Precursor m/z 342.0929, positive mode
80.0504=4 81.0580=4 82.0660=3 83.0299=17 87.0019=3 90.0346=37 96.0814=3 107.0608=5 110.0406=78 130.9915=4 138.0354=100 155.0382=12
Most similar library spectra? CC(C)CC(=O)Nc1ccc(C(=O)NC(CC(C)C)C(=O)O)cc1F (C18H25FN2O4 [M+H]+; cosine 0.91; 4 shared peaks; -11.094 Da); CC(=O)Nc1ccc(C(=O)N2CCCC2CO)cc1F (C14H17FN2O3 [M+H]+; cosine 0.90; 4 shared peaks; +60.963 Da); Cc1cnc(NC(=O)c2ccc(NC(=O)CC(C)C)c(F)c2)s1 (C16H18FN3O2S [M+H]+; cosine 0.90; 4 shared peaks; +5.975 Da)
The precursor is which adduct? [M+H]+
Which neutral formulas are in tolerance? C14H16FN3O4S (+3.1 ppm), C15H9F2N7O (+5.7 ppm), C10H9F6N7 (+9.6 ppm); 86 CHNOPSFCl formulas within 10 ppm
Based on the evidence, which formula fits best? C14H16FN3O4S
Major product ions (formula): 138.0354 C7H5FNO+, 110.0406 C6H5FN+, 107.0608 C6H7N2+
In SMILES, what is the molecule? CC(C)Cn1cnc(S(=O)(=O)Nc2ccc(C(=O)O)cc2F)c1
MS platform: Bruker timsTOF Pro 2
Which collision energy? 60 eV
CCS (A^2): 178.6
